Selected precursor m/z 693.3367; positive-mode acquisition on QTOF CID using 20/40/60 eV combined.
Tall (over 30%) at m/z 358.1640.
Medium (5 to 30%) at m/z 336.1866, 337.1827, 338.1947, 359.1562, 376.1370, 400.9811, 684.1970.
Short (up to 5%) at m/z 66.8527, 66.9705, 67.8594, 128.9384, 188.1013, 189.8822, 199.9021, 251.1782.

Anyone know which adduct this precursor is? [2M+Na]+. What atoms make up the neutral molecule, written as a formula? C19H21N5O. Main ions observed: 358.1640 C19H21N5NaO+.
